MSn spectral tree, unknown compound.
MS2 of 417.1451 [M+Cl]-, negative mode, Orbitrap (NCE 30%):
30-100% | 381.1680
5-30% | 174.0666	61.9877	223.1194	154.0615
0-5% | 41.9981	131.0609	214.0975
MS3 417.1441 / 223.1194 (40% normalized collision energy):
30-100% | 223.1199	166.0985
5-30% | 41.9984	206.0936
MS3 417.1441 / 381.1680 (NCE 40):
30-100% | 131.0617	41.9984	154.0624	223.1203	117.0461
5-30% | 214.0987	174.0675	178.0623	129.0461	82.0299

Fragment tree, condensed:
C19H22ClN6O3-, minus C9H7ClN2O gives C10H15N4O2-
C19H22ClN6O3-, minus ClH gives C19H21N6O3-
Formula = C19H22N6O3
Smiles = Cn1c(N2CCC(NC(=O)Cn3cnc4ccccc43)C2)cc(=O)n(C)c1=O
